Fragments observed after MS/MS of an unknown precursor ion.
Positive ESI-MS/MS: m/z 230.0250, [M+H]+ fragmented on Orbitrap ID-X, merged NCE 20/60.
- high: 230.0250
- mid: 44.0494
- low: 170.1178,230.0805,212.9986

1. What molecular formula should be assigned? C9H9Cl2N3
2. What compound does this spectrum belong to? clonidine
3. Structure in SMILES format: Clc1cccc(Cl)c1NC1=NCCN1
